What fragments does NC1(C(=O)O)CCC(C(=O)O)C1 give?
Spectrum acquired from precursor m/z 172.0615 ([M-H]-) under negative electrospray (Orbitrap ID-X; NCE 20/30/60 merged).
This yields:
> 30 % | 172.061 [C7H10NO4-],111.045 [C6H7O2-],128.071 [C6H10NO2-]
